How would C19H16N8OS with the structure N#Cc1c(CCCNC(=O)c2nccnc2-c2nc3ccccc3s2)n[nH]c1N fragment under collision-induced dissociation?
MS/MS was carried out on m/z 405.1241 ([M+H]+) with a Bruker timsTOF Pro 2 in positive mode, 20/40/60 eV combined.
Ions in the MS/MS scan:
abundant, over 30%: [185.0180, 212.0288, 240.0237, 405.1254]
less abundant, 5 to 30%: [158.0068]
low abundance, up to 5%: [149.0832, 161.0180]
CCS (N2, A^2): 187.7
